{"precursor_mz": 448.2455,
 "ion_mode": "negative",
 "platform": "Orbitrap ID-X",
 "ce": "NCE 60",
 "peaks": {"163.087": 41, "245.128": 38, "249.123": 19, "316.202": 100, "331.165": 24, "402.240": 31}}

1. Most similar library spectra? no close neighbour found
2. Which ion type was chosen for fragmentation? [M+HCOO]-
3. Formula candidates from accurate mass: C22H33N3O4 (+0.5 ppm), C19H34FN3O5 (-2.4 ppm), C16H34N7O3P (+3.0 ppm), C22H36ClF2NO (+4.8 ppm), C13H32F3N9S (+4.8 ppm); 25 CHNOPSFCl formulas within 5 ppm
4. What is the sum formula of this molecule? C22H33N3O4
5. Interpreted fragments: 402.240 C22H32N3O4-; 331.165 C18H23N2O4-; 316.202 C18H26N3O2-; 249.123 C13H17N2O3-
6. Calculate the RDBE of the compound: 8
7. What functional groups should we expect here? ester, amide, piperidine, pyrrolidine
8. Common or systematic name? PROPAN-2-YL 2,4-DIMETHYL-5-{4-[2-OXO-2-(PYRROLIDIN-1-YL)ETHYL]PIPERIDINE-1-CARBONYL}-1H-PYRROLE-3-CARBOXYLATE
9. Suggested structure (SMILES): C1CC(CC(=O)N2CCCC2)CCN1C(=O)c1[nH]c(C)c(C(=O)OC(C)C)c1C
